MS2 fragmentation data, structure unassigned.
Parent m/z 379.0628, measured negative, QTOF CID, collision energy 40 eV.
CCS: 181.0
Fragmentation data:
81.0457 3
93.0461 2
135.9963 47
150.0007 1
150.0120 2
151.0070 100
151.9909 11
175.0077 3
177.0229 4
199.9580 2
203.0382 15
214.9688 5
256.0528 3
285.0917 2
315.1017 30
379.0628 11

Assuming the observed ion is [M-H]-, M is 379.0628 + 1.0073 = 380.0701 Da.
Elemental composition C16H17ClN4O3S (-2.4 ppm, RDBE 10), picked from 186 formulas within 10 ppm.
Annotated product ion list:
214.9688 C7H4ClN2O2S-, loss of C9H12N2O
135.9963 C7H3ClN-, loss of C9H13N3O3S
81.0457 C4H5N2-, loss of C12H11ClN2O3S
Substructures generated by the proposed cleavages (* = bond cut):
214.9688 *NS(=O)(=O)c1ccc(Cl)cc1C#N
135.9963 *c1ccc(Cl)cc1C#N
81.0457 *c1cnn(C)c1
All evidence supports C16H17ClN4O3S with the connectivity c1c(C2OCCCC2NS(=O)(=O)c2ccc(Cl)cc2C#N)cnn1C.
